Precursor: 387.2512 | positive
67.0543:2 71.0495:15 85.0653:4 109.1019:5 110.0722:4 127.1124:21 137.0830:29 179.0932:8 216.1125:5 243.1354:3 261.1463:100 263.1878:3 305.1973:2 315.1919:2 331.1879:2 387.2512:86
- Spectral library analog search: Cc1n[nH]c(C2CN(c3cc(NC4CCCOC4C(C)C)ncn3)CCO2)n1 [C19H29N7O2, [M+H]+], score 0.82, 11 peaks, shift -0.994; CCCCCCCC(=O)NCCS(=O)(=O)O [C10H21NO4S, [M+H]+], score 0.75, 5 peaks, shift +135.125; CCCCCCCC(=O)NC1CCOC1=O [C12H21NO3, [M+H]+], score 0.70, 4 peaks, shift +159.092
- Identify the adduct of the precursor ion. [M+H]+
- Exact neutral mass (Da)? 386.2430
- Which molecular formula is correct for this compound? C20H30N6O2
- What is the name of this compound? 6-[2-(1-methyl-1H-pyrazol-4-yl)morpholin-4-yl]-N-[2-(propan-2-yl)oxan-3-yl]pyrimidin-4-amine
- Canonical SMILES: C1(Nc2cc(N3CCOC(c4cnn(C)c4)C3)ncn2)CCCOC1C(C)C
- Instrument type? Bruker timsTOF Pro 2
- Energy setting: 40 eV
- Collision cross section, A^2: 204.4
